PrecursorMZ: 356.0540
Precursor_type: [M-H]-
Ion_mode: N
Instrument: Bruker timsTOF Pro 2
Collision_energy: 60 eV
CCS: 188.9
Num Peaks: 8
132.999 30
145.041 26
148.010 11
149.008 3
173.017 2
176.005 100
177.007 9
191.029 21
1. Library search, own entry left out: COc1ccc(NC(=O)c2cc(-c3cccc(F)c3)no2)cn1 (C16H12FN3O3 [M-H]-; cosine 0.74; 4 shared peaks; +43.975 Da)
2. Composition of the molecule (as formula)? C17H15N3O2S2
3. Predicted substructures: amide; methoxy; thioether; benzene ring
4. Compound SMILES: COc1cccc(-c2nsc(NC(=O)c3ccccc3SC)n2)c1
